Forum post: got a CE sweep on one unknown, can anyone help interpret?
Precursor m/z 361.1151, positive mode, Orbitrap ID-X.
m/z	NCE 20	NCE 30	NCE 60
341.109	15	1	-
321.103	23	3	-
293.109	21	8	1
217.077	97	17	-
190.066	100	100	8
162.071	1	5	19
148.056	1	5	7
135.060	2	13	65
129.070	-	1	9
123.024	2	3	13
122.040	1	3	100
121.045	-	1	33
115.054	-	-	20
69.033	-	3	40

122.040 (C7H5FN+) becomes the base peak at high energy, while 190.066 (C11H9FNO+) holds that role at low energy.
adduct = [M+H]+
fragments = 341.109 C19H15F2N2O2+; 321.103 C19H14FN2O2+; 293.109 C18H14FN2O+; 217.077 C12H10FN2O+; 190.066 C11H9FNO+; 162.071 C10H9FN+; 122.040 C7H5FN+; 121.045 C8H6F+
formula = C19H15F3N2O2
smiles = O=C(NCCc1coc(-c2ccc(F)cc2)n1)C(F)(F)c1ccccc1
